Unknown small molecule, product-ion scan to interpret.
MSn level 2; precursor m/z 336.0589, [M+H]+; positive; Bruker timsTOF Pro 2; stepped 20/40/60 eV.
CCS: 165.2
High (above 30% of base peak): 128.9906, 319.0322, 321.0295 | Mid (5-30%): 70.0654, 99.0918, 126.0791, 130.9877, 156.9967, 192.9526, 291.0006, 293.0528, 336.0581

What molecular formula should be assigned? C12H15ClFN3O3S. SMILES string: NC(=O)N1CCCN(S(=O)(=O)c2cc(F)ccc2Cl)CC1.
